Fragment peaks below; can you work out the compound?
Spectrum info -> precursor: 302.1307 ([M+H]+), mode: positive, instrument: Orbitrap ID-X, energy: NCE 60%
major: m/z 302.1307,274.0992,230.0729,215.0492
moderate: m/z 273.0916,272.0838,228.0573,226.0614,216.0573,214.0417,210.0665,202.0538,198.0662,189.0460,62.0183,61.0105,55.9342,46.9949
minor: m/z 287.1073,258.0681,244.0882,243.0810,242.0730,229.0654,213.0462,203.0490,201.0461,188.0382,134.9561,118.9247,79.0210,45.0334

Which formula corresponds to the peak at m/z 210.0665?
C12H8N3O+
Determine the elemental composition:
C16H16FN3O2
Total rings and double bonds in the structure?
10
Does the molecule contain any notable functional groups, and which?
aniline nitrogen, nitrile, benzene ring, pyridine, morpholine, aryl fluoride
Molecular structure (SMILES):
CCn1cc(C#N)c(=O)c2cc(F)c(N3CCOCC3)cc21
